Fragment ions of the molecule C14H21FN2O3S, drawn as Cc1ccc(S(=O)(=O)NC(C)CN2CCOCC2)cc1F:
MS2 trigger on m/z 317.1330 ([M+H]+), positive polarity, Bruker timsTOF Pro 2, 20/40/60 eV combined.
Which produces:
DOMINANT: [317.1337 [C14H22FN2O3S+], 128.1076 [C7H14NO+], 109.0451 [C7H6F+]]
INTERMEDIATE: [173.0072 [C7H6FO2S+], 84.0808 [C5H10N+], 83.0293, 100.0760 [C5H10NO+]]
MINOR: [230.0650 [C10H13FNO2S+]]
CCS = 169.6
